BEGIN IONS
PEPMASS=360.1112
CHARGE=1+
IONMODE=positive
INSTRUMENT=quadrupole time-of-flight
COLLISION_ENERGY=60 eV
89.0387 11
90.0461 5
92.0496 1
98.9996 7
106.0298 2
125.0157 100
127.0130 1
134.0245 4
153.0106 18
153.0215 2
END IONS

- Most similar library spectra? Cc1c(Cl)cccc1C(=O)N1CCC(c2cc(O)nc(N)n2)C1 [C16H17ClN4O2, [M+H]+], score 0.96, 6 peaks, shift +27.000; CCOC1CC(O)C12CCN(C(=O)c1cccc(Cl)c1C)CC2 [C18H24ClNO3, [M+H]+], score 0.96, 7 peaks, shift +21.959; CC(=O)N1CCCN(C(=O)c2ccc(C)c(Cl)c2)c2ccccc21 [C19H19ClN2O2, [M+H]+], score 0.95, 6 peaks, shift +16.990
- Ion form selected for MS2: [M+H]+
- Calc. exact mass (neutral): 359.1037
- Suggest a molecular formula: C18H18ClN3O3
- Determine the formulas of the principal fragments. 153.0106 C8H6ClO+; 134.0245 C7H4NO2+; 125.0157 C7H6Cl+; 90.0461 C7H6+; 89.0387 C7H5+
- Which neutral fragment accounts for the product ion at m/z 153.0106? C10H13N3O2
- Which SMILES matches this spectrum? N1(C(=O)c2cc(Cl)ccc2C)CC2CC1C2c1ocnc1C(=O)NC
